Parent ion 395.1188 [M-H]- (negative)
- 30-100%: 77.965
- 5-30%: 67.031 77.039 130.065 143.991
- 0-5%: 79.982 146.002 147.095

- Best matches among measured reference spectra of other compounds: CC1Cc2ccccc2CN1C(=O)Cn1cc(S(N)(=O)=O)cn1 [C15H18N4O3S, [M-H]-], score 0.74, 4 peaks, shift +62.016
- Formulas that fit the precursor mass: C20H20N4O3S (+1.2 ppm), C23H16F4N2 (+2.8 ppm), C14H22F2N4O5S (-4.6 ppm); 168 CHNOPSFCl formulas within 10 ppm
- What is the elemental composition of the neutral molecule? C20H20N4O3S
- Fragment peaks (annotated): 130.065 C9H8N-; 77.965 NO2S-; 77.039 C6H5-; 67.031 C3H3N2-
- Which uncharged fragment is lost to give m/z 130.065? C11H11N3O3S
- Suggested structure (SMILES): NS(=O)(=O)c1cnn(CC(=O)N2CCc3ccccc3C2c2ccccc2)c1
- What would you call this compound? 1-{2-oxo-2-[(1R)-1-phenyl-1,2,3,4-tetrahydroisoquinolin-2-yl]ethyl}-1H-pyrazole-4-sulfonamide
- Which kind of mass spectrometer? Bruker timsTOF Pro 2
- CE: 60 eV
- CCS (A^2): 205.8
